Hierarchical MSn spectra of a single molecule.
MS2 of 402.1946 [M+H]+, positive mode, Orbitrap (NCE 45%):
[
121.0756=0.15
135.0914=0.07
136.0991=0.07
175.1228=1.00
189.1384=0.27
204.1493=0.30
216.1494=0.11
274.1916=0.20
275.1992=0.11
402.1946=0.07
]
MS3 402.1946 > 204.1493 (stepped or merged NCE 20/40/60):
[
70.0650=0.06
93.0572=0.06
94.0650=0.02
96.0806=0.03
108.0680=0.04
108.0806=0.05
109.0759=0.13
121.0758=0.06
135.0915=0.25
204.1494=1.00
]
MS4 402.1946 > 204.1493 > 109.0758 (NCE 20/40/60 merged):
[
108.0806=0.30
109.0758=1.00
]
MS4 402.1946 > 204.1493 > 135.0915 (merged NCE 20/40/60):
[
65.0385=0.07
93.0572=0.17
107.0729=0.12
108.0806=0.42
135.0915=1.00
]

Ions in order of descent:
C22H29ClN3O2+ -(C10H11ClO2)-> C12H18N3+ -(C6H9N)-> C6H9N2+
C22H29ClN3O2+ -(C10H11ClO2)-> C12H18N3+ -(C4H7N)-> C8H11N2+
formula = C22H28ClN3O2
smiles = Cc1cc(N2CCC(CNC(=O)C(C)(C)Oc3ccc(Cl)cc3)CC2)ccn1
